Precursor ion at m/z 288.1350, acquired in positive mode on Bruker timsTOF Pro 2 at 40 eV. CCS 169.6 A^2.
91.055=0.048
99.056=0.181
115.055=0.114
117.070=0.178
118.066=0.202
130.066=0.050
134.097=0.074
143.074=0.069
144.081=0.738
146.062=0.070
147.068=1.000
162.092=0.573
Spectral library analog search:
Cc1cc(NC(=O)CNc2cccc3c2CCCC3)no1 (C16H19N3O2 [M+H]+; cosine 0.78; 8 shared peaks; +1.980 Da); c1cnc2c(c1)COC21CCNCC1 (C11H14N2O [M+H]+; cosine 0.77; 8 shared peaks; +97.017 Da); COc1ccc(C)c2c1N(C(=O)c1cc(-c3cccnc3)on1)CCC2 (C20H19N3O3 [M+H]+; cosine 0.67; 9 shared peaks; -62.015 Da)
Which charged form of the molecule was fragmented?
[M+H]+
Exact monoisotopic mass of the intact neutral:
287.1270
Formula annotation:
C15H17N3O3
Which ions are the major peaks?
162.092 C10H12NO+, 147.068 C9H9NO+, 144.081 C10H10N+
RDBE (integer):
9
Top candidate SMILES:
Cc1cc(NC(=O)CNc2cccc3c2CC(O)C3)no1
Compound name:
2-[(2-hydroxy-2,3-dihydro-1H-inden-4-yl)amino]-N-(5-methyl-1,2-oxazol-3-yl)acetamide
